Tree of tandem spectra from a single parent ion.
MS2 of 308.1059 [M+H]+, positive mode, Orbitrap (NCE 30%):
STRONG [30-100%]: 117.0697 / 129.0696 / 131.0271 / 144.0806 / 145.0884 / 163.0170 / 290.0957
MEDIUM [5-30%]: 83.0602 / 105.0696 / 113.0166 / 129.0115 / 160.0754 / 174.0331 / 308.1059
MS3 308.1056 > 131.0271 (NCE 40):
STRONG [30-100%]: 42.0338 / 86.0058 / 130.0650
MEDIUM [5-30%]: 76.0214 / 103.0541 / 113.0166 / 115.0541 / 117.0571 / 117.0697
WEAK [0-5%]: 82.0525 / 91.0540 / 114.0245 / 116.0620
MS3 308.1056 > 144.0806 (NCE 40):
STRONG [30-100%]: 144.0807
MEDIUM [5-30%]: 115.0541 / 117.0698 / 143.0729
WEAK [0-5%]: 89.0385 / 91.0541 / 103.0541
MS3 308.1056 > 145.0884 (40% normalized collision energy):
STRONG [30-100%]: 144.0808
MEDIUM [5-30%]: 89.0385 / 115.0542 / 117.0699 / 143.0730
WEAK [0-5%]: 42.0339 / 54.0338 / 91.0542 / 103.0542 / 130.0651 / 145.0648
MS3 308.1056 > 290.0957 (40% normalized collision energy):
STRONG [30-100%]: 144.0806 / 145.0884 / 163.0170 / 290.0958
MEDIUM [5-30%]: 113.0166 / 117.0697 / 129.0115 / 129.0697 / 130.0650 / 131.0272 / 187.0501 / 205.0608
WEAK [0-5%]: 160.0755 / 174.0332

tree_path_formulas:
C14H18N3O3S+ -(C4H8N2O3S)-> C10H10N+
C14H18N3O3S+ -(C4H7N2O3S)-> C10H11N+
C14H18N3O3S+ -(H2O)-> C14H16N3O2S+
Q: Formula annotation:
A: C14H17N3O3S
Q: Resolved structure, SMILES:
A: Cn1cnc(S(=O)(=O)NCC2Cc3ccccc3CO2)c1
